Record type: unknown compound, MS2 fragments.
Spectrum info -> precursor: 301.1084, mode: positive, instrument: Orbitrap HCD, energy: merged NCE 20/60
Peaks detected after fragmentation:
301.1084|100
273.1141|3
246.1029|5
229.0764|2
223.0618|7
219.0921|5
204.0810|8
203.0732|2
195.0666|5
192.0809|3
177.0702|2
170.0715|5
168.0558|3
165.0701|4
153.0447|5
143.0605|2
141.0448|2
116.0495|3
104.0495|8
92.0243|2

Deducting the [M+H]+ adduct from the precursor gives 301.1084 - 1.0073 = 300.1011 Da.
The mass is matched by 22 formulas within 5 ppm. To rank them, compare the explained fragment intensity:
C18H12N4O 0.0 ppm, 100%
C8H10F2N10O +1.4 ppm, 100%
C15H13FN4O2 -3.8 ppm, 91%
Fragment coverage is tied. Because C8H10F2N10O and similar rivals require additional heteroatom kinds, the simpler C18H12N4O is chosen (0.0 ppm; RDBE 15).
Peak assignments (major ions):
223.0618 C12H7N4O+, loss of benzene (C6H6)
195.0666 C11H7N4+, loss of C7H6O
Our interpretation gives 6,7-diphenylpteridin-4-ol (C18H12N4O): O=c1ncnc2[nH]c(-c3ccccc3)c(-c3ccccc3)nc1-2
Closely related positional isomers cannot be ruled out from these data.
